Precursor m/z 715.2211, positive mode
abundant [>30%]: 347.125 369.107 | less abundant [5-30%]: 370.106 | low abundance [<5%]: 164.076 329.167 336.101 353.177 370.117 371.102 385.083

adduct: [2M+Na]+
neutral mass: 346.1163
formula: C15H20F2N2O3S
precursor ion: C30H40F4N4NaO6S2+
smiles: Cc1cc(F)c(CNC(=O)N2CCS(=O)(=O)CCC2C)c(F)c1
instrument: Bruker timsTOF Pro 2
collision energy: 20 eV
ccs: 236.0
